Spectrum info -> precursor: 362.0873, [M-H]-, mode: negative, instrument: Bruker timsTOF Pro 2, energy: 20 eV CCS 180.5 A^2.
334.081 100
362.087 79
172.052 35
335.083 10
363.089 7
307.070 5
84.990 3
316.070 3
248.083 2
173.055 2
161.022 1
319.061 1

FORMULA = C16H12F3N5O2
SMILES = Cc1ccc(-n2cnnn2)cc1NC(=O)c1ccc(OC(F)(F)F)cc1
